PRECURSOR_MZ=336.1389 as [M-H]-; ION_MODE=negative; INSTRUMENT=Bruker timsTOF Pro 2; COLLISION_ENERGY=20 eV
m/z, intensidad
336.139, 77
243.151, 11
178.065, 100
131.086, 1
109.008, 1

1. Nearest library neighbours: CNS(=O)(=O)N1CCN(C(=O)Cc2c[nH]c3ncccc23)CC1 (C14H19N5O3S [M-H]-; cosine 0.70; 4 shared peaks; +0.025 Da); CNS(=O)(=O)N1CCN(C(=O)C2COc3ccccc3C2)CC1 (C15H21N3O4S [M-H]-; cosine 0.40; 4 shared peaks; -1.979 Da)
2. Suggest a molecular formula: C16H23N3O3S
3. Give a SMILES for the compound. CNS(=O)(=O)N1CCN(C(=O)Cc2ccc3c(c2)CCC3)CC1
